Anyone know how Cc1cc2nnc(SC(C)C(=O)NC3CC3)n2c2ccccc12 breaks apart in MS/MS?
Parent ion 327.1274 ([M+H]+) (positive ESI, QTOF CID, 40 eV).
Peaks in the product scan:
242.0752 100 C13H12N3S+
142.0660 39
214.0441 34 C11H8N3S+
157.0771 24
158.0843 15
270.0707 14 C14H12N3OS+
216.0598 14 C11H10N3S+
184.0882 12 C11H10N3+
84.0815 5 C5H10N+
183.0910 4
200.0412 4
201.0483 2
CCS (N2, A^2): 175.2
